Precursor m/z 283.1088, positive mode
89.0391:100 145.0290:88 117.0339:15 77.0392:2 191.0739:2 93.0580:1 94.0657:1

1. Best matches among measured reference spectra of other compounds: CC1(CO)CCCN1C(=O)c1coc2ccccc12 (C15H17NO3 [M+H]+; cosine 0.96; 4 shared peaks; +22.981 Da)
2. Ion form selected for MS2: [M+H]+
3. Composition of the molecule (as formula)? C16H14N2O3
4. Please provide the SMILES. O=C(NCc1cccc(CO)n1)c1coc2ccccc12
5. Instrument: Bruker timsTOF Pro 2
6. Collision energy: 60 eV
